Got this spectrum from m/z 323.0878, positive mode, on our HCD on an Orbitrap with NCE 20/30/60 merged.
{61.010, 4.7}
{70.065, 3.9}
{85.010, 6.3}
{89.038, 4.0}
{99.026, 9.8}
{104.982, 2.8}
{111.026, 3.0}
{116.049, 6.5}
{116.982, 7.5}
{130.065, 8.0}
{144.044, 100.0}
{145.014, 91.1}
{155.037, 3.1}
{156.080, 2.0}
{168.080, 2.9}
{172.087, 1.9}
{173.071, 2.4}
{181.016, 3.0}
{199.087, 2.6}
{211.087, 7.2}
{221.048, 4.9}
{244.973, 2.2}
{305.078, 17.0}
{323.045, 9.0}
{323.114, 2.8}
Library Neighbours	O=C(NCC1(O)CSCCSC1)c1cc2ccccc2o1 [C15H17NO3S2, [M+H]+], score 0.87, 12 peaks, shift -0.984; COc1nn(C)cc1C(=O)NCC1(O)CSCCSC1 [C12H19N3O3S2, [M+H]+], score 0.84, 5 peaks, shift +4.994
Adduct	[M+H]+
Candidate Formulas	C15H18N2O2S2 (-1.4 ppm), C13H12F2N6S (-2.2 ppm), C9H21Cl2FN4OS (+2.5 ppm); 44 CHNOPSFCl formulas within 5 ppm
Formula	C15H18N2O2S2
Fragments	305.078 C15H17N2OS2+; 145.014 C6H9S2+; 144.044 C9H6NO+
Smiles	O=C(NCC1(O)CSCCSC1)c1cc2ccccc2[nH]1
